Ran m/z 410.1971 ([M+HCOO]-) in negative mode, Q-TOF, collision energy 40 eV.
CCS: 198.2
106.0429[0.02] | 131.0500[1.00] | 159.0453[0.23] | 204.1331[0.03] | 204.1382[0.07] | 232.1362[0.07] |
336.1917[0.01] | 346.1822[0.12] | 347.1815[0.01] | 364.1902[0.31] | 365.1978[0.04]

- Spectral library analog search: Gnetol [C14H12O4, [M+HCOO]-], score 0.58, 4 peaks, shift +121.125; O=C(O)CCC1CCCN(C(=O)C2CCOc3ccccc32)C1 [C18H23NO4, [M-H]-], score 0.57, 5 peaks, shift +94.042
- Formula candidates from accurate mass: C23H27NO3 (-0.5 ppm), C16H33ClN3O2P (-2.7 ppm), C13H25F6N5 (-6.9 ppm); 41 CHNOPSFCl formulas within 10 ppm
- Formula: C23H27NO3
- Can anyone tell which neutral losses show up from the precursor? CH2O2 (formic acid from the adduct) to 364.1902
- Write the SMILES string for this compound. O=C(N1CCC(CCc2ccc(O)cc2)CC1)C1(O)Cc2ccccc2C1
